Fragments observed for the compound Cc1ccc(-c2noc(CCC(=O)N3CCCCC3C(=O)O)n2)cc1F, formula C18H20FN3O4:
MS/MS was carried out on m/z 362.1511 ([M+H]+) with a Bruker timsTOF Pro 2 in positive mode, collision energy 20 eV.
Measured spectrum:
84.081 [0.181], 130.087 [0.107], 162.071 [0.022], 166.087 [0.026], 205.078 [0.318], 212.092 [0.634], 233.073 [1.000], 316.146 [0.339], 344.142 [0.312], 362.152 [0.244].
